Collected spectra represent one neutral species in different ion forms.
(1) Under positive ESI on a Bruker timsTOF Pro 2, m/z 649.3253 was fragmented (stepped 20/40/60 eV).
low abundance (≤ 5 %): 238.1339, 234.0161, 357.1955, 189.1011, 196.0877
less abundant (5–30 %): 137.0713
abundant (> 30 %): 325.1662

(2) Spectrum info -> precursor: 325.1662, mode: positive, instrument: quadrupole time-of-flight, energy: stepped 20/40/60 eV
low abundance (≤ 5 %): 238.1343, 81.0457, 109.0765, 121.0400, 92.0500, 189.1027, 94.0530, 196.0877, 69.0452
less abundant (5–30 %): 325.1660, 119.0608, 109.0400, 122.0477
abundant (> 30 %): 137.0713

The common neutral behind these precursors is 324.1590 from 649.3253 as [2M+H]+; 324.1589 from 325.1662 as [M+H]+.
Formula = C18H20N4O2
Fragments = from the [2M+H]+ precursor, 325.1662 C18H21N4O2+, 238.1339 C15H16N3+, 137.0713 C7H9N2O+
Smiles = CC(C)c1[nH]ncc1C(=O)N1CCOC(c2cccc(C#N)c2)C1
